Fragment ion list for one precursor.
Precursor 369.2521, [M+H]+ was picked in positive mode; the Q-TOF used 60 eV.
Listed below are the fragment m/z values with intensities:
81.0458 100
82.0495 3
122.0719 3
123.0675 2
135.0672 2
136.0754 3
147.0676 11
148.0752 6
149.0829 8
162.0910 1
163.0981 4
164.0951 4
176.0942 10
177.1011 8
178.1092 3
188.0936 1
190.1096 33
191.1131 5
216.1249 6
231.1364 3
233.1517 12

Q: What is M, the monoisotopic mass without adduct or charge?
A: 368.2437
Q: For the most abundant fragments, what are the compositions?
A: 233.1517 C11H17N6+; 190.1096 C9H12N5+; 176.0942 C8H10N5+; 147.0676 C7H7N4+; 81.0458 C4H5N2+
Q: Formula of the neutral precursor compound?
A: C19H28N8
Q: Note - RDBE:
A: 10
Q: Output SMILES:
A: Cc1nc(N2CCN(Cc3cnn(C(C)(C)C)c3)CC2)c2cnn(C)c2n1
